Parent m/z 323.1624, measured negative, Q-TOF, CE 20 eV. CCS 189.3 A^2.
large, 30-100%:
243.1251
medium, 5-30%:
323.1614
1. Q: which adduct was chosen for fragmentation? [M-H]-
2. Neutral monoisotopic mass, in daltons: 324.1699
3. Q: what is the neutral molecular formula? C17H20N6O
4. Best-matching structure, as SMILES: COC1CC(c2nc(-c3cccnc3)c[nH]2)N(Cc2ccn[nH]2)C1
